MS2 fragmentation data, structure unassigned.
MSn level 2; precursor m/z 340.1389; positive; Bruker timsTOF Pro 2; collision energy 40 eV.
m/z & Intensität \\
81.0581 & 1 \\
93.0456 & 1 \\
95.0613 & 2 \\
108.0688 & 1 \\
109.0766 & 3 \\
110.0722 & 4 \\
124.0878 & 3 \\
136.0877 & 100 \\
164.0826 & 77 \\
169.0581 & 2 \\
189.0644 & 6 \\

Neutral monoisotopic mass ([M+H]+): 340.1389 - 1.0073 = 339.1316 Da
Elemental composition C15H16F3N5O (+2.7 ppm, RDBE 9), picked from 48 formulas within 10 ppm.
Which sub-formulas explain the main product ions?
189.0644 C8H8F3N2+, loss of C7H9N3O
164.0826 C8H10N3O+, loss of C7H7F3N2
For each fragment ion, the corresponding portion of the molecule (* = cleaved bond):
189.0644 *Cn1nc(C(F)(F)F)c2c1CCC2
164.0826 *CC(=O)N(C)c1ccc(C)nn1
Confirmed: Cc1ccc(N(C)C(=O)Cn2nc(C(F)(F)F)c3c2CCC3)nn1 (C15H16F3N5O).
